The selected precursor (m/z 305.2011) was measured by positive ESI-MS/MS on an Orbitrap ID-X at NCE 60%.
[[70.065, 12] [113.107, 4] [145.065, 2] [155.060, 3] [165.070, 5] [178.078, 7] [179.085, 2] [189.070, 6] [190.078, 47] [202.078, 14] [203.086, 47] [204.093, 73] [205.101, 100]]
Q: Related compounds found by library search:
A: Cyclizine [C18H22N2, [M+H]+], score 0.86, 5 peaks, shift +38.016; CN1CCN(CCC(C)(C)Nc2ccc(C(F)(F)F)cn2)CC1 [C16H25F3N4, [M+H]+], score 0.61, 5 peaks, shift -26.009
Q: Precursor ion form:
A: [M+H]+
Q: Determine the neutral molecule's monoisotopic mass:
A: 304.1939
Q: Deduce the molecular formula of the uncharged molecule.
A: C21H24N2
Q: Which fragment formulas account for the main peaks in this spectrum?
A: 205.101 C16H13+, 204.093 C16H12+, 190.078 C15H10+
Q: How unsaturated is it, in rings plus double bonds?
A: 11
Q: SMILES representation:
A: CN1CCN(CC2c3ccccc3C=Cc3ccccc32)CC1
